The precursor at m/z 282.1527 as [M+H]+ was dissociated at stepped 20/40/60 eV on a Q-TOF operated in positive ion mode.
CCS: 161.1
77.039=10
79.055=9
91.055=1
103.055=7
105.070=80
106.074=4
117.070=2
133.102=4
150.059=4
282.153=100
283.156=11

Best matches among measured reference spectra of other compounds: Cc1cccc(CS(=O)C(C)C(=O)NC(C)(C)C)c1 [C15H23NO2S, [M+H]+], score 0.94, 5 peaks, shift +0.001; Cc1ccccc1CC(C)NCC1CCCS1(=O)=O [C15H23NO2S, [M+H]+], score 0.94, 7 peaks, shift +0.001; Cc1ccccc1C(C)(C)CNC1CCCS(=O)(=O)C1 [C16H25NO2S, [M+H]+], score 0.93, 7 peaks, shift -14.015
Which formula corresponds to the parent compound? C15H23NO2S
Precursor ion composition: C15H24NO2S+
Fragmentation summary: 133.102 C10H13+, 105.070 C8H9+, 103.055 C8H7+, 79.055 C6H7+, 77.039 C6H5+
Does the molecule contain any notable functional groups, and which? sulfone; tertiary amine; benzene ring
Any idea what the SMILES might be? Cc1ccccc1CCCN1CCS(=O)(=O)CC1C
Known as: 3-methyl-4-[3-(2-methylphenyl)propyl]-1lambda6-thiomorpholine-1,1-dione
